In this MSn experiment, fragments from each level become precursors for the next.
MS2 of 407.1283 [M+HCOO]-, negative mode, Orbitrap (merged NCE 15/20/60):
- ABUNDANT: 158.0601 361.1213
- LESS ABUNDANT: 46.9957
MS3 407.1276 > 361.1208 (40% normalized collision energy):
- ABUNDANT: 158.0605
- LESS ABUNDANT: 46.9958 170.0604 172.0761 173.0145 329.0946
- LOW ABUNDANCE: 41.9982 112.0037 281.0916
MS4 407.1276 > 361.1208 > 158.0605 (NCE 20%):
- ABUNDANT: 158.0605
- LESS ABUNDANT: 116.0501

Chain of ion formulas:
C19H23N2O6S- -(CH2O2)-> C18H21N2O4S- -(C8H13NO3S)-> C10H8NO-
- Identify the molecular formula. C18H22N2O4S
- Tentative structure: c1c(C(C)=O)c2ccccc2n1CC(=O)NC(CCSC)C(=O)OC
